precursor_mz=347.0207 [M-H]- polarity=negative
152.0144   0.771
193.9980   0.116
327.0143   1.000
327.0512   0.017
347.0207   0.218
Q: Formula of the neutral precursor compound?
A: C14H9ClF4N2O2
Q: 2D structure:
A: O=C(Nc1ccc(Cl)c(C(F)(F)F)c1)Nc1ccc(O)cc1F
Q: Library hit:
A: 1-(4-chloro-3-(trifluoromethyl)phenyl)-3-(2-fluoro-4-hydroxyphenyl)urea
Q: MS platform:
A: Orbitrap ID-X
Q: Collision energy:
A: 15% (normalized)
